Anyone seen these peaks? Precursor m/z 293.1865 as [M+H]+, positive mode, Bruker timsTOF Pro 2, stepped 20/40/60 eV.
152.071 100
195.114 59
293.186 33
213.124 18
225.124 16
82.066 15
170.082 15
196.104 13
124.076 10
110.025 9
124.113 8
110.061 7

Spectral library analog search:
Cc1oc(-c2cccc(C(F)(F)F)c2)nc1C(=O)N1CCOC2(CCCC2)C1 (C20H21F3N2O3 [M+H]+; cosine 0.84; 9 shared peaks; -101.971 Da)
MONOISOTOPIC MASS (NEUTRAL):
292.1787
What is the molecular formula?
C16H24N2O3
Structure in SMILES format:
Cc1oc(C(C)C)nc1C(=O)N1CCOC(C2CCC2)C1
